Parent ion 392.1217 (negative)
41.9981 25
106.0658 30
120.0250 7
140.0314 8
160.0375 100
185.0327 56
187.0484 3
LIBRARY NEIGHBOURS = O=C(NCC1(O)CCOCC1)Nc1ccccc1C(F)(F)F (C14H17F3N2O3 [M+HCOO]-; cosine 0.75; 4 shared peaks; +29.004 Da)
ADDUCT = [M-H]-
FORMULA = C19H18F3N3O3
FRAGMENTS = 185.0327 C8H4F3N2-, 160.0375 C7H5F3N-, 140.0314 C7H4F2N-, 106.0658 C7H8N-, 41.9981 CNO-
SMILES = Cc1ccc(N2CC(CNC(=O)Nc3ccccc3C(F)(F)F)OC2=O)cc1
INSTRUMENT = Orbitrap ID-X
COLLISION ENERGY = NCE 60%
